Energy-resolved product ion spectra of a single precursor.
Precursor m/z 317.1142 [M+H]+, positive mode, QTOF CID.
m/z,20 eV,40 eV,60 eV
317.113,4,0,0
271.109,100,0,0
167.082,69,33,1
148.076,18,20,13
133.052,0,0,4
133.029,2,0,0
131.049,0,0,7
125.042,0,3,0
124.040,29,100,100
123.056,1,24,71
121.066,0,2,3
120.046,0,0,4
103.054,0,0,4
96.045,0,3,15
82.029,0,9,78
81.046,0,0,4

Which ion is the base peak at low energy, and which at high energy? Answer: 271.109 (C15H15N2O3+) and 124.040 (C6H6NO2+), respectively.
Which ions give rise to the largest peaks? 271.109 C15H15N2O3+; 167.082 C8H11N2O2+; 148.076 C9H10NO+; 124.040 C6H6NO2+; 123.056 C6H7N2O+; 96.045 C5H6NO+; 82.029 C4H4NO+. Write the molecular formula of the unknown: C16H16N2O5. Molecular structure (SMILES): Cc1nc(C(=O)N2CCOc3ccccc3C2C(=O)O)c(C)o1.
